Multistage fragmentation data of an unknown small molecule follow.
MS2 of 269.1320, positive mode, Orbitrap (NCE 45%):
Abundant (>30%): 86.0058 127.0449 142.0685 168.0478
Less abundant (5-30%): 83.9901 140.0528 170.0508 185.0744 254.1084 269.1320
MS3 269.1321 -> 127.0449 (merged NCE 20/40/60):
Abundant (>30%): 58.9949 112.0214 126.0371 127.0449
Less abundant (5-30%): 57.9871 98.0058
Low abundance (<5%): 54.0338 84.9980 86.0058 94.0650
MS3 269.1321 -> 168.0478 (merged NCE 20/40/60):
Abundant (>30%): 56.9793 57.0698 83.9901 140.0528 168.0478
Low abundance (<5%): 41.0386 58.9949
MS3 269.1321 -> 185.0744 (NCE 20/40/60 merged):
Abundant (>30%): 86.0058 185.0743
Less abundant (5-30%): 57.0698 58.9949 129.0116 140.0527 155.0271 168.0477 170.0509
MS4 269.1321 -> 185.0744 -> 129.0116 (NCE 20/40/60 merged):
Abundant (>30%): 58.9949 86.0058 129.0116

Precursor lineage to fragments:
C13H21N2O2S+ -(C7H12NO2)-> C6H9NS+
C13H21N2O2S+ -(C5H11NO)-> C8H10NOS+
C13H21N2O2S+ -(C5H8O)-> C8H13N2OS+ -(C4H8)-> C4H5N2OS+
{"adduct": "[M+H]+", "formula": "C13H20N2O2S", "smiles": "CC(C)(C)c1ncc(C(=O)NCC2CCCO2)s1"}
